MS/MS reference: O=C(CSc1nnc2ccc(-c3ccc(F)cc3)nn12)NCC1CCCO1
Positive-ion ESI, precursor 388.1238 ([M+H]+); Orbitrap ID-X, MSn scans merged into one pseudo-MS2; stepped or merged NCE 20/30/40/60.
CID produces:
strong (>30%): 259.0447 [C12H8FN4S+] 287.0398 [C13H8FN4OS+]
medium (5-30%): 82.9949 95.9902 [C4H2NS+] 113.0396 123.0352 173.0509 187.0665 200.0618 215.0727 [C11H8FN4+] 388.1232 [C18H19FN5O2S+]
weak (<5%): 66.0337 [C4H4N+] 68.9792 109.0447 [C7H6F+] 110.0058 [C5H4NS+] 122.0399 133.0447 201.0696 204.0277 232.0340
